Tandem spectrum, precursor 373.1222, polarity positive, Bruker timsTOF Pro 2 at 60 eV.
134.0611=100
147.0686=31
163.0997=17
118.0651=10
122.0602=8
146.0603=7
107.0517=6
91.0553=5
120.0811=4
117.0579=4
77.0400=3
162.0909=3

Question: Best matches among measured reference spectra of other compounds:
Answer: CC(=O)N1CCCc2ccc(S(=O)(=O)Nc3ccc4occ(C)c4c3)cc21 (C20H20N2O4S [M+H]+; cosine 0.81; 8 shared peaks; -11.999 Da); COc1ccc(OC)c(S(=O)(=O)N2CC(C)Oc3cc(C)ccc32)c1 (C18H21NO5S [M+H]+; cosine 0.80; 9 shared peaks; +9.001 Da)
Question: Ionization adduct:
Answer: [M+H]+
Question: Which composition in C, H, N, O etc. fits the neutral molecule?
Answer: C19H20N2O4S
Question: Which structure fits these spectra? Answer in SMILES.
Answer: S(=O)(=O)(c1ccc2c(c1)CC(=O)N2C)N1CC(C)Oc2ccc(C)cc21
